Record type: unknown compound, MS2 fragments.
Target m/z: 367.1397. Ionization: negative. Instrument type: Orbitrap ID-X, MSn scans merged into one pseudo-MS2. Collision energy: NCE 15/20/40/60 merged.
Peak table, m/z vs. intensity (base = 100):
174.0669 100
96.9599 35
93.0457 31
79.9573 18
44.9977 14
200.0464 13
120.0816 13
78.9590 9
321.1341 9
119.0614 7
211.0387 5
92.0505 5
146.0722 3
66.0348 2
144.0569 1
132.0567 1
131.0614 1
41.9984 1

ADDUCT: [M+HCOO]-
FORMULA: C18H18N4O2
GROUPS: urea; benzene ring; pyridine; pyrimidine
SMILES: Cc1cccc(NC(=O)Nc2c(C)nc3ccccn3c2=O)c1C
